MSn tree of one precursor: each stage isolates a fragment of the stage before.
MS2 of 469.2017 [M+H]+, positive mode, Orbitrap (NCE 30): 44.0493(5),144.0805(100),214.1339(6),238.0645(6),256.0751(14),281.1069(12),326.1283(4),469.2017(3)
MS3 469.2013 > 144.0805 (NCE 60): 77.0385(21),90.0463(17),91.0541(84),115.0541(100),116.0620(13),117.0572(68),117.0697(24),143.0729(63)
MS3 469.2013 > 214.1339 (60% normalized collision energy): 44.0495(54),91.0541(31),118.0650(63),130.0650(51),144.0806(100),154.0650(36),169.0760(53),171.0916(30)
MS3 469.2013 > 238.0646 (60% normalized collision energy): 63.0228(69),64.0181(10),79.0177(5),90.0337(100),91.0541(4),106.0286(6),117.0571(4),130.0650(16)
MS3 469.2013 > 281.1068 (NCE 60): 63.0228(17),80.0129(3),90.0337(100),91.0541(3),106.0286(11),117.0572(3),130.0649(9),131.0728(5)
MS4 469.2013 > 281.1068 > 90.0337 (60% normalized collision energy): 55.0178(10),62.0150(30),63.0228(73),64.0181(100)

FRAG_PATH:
C23H29N6O3S+ -(C13H19N5O3S)-> C10H10N+
C23H29N6O3S+ -(C10H13N3O3S)-> C13H16N3+
C23H29N6O3S+ -(C13H17N3O)-> C10H12N3O2S+
C23H29N6O3S+ -(C11H12N2O)-> C12H17N4O2S+
1. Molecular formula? C23H28N6O3S
2. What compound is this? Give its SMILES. CCC(C)n1nnc2cc(S(=O)(=O)N(C)CC(=O)NCCc3c[nH]c4ccccc34)ccc21
